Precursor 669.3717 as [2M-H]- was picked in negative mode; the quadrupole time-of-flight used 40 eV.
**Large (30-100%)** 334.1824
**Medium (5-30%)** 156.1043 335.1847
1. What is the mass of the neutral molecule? 335.1897
2. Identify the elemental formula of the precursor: C38H51F2N2O6-
3. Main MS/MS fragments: 334.1824 C19H25FNO3-; 156.1043 C8H14NO2-
4. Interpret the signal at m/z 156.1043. C8H14NO2-
5. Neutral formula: C19H26FNO3
6. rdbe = 7
7. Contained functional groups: carboxylic acid; amide; benzene ring; piperidine; aryl fluoride
8. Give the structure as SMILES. CC(CC(=O)N1CCCC(CCC(=O)O)C1)Cc1cccc(F)c1
